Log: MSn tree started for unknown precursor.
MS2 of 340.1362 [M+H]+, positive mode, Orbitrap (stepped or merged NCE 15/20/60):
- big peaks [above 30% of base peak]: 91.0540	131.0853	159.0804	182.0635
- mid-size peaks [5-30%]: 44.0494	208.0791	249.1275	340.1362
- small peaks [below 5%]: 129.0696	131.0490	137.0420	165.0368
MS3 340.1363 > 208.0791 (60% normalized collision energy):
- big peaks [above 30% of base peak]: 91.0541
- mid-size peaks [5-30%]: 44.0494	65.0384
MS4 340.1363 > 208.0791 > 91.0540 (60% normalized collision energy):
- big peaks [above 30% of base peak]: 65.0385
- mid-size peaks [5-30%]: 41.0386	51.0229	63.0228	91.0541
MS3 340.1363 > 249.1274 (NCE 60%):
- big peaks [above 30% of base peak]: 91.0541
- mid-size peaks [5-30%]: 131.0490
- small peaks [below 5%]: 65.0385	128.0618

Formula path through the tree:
C20H22NO2S+ -(C9H8O)-> C11H14NOS+ -(C4H7NOS)-> C7H7+
{"formula": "C20H21NO2S", "smiles": "CC(Cc1cc2ccccc2o1)NC(=O)CSCc1ccccc1"}
